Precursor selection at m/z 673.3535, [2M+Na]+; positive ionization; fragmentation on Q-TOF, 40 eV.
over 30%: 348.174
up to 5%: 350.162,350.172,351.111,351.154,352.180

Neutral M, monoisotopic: 325.1824
Formula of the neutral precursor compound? C16H27N3O2S
